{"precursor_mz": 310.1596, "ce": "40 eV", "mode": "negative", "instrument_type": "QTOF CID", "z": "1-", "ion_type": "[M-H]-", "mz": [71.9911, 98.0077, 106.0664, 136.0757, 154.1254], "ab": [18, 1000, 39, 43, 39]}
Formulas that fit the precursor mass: C15H25N3O2S (+0.4 ppm), C23H21N (-1.7 ppm), C10H26ClN7S (+3.2 ppm); 24 CHNOPSFCl formulas within 10 ppm. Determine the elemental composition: C15H25N3O2S. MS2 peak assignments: 154.1254 C9H16NO-; 136.0757 C8H10NO-; 98.0077 C4H4NS-. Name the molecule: N-({1-[(2-hydroxyethyl)(methyl)amino]cyclohexyl}methyl)-3-methyl-1,2-thiazole-4-carboxamide. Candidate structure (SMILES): Cc1nscc1C(=O)NCC1(N(C)CCO)CCCCC1.
